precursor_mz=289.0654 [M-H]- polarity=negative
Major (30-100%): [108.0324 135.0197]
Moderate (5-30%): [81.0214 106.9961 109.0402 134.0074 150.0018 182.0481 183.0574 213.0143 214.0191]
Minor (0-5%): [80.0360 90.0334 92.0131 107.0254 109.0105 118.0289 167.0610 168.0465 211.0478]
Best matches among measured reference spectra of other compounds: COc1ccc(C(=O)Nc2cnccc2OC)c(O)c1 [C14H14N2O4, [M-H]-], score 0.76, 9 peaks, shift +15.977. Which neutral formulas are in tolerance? C14H14N2O3S (+0.6 ppm), C12H16FO5P (+2.5 ppm), C11H18ClF3OS (+2.7 ppm), C14H17ClF2S (+6.6 ppm); 57 CHNOPSFCl formulas within 10 ppm. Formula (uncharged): C14H14N2O3S. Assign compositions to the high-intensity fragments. 214.0191 C11H6N2OS-; 150.0018 C7H4NOS-; 135.0197 C6H3N2O2-; 109.0402 C5H5N2O-; 108.0324 C5H4N2O-. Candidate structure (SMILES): CCS(=O)c1ccccc1C(=O)Nc1ncccc1O. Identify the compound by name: 2-(ethanesulfinyl)-N-(3-hydroxypyridin-2-yl)benzamide. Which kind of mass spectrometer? Bruker timsTOF Pro 2. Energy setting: 60 eV. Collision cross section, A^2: 161.3.
